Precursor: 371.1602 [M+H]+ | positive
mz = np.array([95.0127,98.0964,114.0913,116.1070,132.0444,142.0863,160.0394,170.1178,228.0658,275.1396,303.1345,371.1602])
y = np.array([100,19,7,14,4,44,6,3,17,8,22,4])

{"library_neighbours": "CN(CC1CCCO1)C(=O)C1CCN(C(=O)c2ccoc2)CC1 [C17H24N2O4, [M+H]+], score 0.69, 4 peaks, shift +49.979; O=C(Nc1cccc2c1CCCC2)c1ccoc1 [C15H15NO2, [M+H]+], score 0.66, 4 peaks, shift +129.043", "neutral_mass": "370.1529", "formula": "C20H22N2O5", "fragments": "303.1345 C16H19N2O4+; 142.0863 C7H12NO2+; 95.0127 C5H3O2+", "smiles": "CC1CN(C(=O)C2CN(C(=O)c3ccco3)c3ccccc3O2)CC(C)O1", "instrument": "Orbitrap ID-X", "collision_energy": "NCE 30%"}
